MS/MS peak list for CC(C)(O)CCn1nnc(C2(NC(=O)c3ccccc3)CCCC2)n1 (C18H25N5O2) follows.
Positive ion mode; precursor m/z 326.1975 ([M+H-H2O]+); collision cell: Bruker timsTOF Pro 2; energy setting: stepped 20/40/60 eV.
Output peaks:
mz,intensity
77.039,44
79.055,26
81.070,25
91.055,11
93.070,11
94.065,6
105.034,58
107.086,9
122.061,17
137.083,55
205.145,100
326.197,14
CCS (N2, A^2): 180.2
